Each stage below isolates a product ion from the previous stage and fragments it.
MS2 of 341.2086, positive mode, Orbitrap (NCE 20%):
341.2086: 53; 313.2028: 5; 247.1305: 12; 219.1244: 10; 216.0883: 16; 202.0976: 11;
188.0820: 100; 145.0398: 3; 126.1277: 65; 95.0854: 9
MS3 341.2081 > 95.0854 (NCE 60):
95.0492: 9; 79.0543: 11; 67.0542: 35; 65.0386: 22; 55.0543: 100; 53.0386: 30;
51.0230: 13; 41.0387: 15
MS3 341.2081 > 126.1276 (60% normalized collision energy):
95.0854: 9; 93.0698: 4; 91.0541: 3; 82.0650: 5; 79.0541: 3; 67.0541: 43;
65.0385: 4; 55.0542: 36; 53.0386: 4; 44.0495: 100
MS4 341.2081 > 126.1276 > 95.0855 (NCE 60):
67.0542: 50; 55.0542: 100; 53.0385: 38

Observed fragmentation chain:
C18H25N6O+ -(C11H14N6O)-> C7H11+
C18H25N6O+ -(C10H9N5O)-> C8H16N+ -(CH5N)-> C7H11+
1. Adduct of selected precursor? [M+H]+
2. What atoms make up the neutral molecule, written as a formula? C18H24N6O
3. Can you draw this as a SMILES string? CN1CCN(C(=O)c2cncc(-n3ccnn3)c2)C2(CCCCC2)C1
4. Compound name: 4-methyl-1-[5-(1H-1,2,3-triazol-1-yl)pyridine-3-carbonyl]-1,4-diazaspiro[5.5]undecane
